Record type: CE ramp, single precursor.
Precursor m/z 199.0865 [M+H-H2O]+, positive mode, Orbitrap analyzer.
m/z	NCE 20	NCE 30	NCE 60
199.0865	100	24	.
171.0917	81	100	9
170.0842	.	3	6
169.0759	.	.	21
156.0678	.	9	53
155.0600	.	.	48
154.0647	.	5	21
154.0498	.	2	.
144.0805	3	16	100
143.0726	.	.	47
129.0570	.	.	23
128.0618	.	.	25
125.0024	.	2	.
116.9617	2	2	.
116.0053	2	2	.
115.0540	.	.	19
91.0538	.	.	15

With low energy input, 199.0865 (C12H11N2O+) is the prominent product ion; with high energy input, 144.0805 (C10H10N+) is.
Formula	C12H12N2O2
Smiles	Cn1nc(C2CC2C(=O)O)c2ccccc21
